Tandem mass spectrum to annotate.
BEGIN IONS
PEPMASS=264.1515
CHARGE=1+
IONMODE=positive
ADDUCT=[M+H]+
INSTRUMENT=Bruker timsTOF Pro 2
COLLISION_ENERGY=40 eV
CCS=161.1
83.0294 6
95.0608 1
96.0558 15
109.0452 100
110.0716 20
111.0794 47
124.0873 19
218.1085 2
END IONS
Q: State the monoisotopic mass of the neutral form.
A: 263.1434
Q: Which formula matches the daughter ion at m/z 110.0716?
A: C5H8N3+
Q: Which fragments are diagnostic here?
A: 109.0452 = fluorobenzyl
Q: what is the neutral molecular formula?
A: C14H18FN3O
Q: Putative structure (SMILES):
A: n1(CCO)nc(C)c(C)c1NCc1ccc(F)cc1
